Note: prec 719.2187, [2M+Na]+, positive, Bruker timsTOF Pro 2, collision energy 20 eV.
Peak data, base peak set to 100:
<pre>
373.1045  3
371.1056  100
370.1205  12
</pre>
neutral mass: 348.1144
formula: C17H20N2O4S
